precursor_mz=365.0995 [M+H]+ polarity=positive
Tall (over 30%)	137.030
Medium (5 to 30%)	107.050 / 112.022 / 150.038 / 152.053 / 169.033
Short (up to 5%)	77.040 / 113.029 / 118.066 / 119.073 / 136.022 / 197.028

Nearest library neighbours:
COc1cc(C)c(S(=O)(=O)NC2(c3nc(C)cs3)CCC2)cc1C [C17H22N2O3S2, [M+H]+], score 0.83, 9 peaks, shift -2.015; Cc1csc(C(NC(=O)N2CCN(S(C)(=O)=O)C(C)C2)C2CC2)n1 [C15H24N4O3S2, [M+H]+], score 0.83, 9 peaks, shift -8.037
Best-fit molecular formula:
C17H20N2O3S2
Structure, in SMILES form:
Cc1csc(C2(NC(=O)c3cc(S(C)(=O)=O)ccc3C)CCC2)n1
Instrument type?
Bruker timsTOF Pro 2
Energy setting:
60 eV
CCS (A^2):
189.5
